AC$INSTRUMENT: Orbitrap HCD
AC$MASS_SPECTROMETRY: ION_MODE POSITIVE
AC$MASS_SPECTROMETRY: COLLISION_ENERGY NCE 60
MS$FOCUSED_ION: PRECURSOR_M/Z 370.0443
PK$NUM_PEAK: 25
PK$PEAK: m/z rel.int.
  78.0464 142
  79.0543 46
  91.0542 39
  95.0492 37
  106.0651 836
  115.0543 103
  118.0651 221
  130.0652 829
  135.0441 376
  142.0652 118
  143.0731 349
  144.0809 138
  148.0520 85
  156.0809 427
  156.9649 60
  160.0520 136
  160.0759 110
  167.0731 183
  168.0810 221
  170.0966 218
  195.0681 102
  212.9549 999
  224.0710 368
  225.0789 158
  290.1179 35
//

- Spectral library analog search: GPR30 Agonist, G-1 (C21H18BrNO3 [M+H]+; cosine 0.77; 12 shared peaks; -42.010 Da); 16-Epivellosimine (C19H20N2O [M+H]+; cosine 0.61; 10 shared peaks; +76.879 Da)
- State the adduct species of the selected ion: [M+H]+
- Formula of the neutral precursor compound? C19H16BrNO2
- Proposed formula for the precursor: C19H17BrNO2+
- Formula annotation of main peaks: 224.0710 C14H10NO2+, 212.9549 C8H6BrO2+, 156.0809 C11H10N+, 143.0731 C10H9N+, 135.0441 C8H7O2+, 130.0652 C9H8N+, 118.0651 C8H8N+, 106.0651 C7H8N+
- Moieties: aniline nitrogen; benzene ring; aryl bromide
- What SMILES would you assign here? Brc1cc2c(cc1C1Nc3ccccc3C3C=CCC31)OCO2
